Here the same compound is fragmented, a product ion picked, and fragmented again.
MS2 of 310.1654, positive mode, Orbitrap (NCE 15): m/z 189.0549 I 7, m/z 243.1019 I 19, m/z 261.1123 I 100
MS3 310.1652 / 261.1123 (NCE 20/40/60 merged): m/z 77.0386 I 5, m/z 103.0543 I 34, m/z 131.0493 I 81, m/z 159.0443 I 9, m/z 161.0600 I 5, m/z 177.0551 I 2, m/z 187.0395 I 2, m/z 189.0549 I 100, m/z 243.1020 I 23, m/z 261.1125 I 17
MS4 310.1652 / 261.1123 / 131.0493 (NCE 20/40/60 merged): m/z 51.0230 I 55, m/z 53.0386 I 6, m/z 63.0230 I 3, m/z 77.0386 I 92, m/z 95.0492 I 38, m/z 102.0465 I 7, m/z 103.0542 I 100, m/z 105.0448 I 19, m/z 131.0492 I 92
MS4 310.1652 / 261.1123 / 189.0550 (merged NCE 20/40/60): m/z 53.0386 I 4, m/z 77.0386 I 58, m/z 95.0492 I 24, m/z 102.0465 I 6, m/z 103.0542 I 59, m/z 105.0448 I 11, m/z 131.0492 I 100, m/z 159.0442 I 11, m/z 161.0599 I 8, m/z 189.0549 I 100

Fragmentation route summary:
C16H24NO5+, minus CH7NO gives C15H17O4+, minus C6H10O3 gives C9H7O+
C16H24NO5+, minus CH7NO gives C15H17O4+, minus C4H8O gives C11H9O3+
Ion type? [M+NH4]+. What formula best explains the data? C16H20O5. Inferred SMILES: COc1ccc2ccc(=O)oc2c1CC(O)C(C)(C)OC. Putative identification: 8-(2-hydroxy-3-methoxy-3-methylbutyl)-7-methoxychromen-2-one. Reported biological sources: Murraya paniculata.
